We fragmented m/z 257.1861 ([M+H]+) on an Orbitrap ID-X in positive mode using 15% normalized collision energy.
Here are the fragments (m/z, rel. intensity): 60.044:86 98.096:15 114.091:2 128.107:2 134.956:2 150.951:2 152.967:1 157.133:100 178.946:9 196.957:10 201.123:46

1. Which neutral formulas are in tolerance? C13H24N2O3 (+0.5 ppm)
2. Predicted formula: C13H24N2O3
3. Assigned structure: CC(C)(C)OC(=O)N1CCC2(CC1)CC(N)CO2
